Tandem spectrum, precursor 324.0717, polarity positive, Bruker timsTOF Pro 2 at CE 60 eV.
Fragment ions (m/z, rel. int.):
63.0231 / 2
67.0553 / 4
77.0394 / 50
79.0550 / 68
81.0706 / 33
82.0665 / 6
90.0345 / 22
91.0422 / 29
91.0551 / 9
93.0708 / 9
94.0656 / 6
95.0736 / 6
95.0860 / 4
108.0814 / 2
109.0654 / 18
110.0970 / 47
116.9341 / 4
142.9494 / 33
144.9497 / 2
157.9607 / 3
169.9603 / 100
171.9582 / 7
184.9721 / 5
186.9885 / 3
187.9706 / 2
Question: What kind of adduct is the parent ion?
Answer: [M+H]+
Question: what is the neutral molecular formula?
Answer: C14H18BrN3O
Question: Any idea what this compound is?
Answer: N-[(5-bromopyridin-2-yl)methyl]-2-azaspiro[3.4]octane-1-carboxamide
Question: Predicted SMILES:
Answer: O=C(NCc1ccc(Br)cn1)C1NCC12CCCC2
